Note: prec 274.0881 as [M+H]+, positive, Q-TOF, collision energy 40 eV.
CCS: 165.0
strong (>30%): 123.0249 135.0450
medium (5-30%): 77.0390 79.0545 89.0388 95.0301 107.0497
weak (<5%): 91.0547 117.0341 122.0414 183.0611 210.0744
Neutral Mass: 273.0801
Precursor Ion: C15H13FNO3+
Fragments: 123.0249 C7H4FO+; 95.0301 C6H4F+; 77.0390 C6H5+
Diagnostic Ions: 91.0547 = benzyl/tropylium; 77.0390 = phenyl
Formula: C15H12FNO3
Rdbe: 10
Groups: carboxylic acid, amide, benzene ring, aryl fluoride
Smiles: O=C(O)c1cccc(CNC(=O)c2cccc(F)c2)c1
Name: 3-{[(3-fluorophenyl)formamido]methyl}benzoic acid
